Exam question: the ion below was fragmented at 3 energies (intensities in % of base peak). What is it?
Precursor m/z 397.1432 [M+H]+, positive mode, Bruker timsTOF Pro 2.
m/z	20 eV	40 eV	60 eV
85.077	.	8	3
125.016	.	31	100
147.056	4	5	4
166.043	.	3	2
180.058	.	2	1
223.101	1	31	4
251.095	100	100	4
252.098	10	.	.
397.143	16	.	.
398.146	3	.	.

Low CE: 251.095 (C13H16ClN2O+) most intense. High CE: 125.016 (C7H6Cl+) most intense.
1. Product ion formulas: 251.095 C13H16ClN2O+; 223.101 C12H16ClN2+; 125.016 C7H6Cl+
2. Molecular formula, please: C21H21ClN4O2
3. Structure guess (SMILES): CC(c1nc2ccccc2c(=O)[nH]1)N1CCN(Cc2ccc(Cl)cc2)C(=O)C1
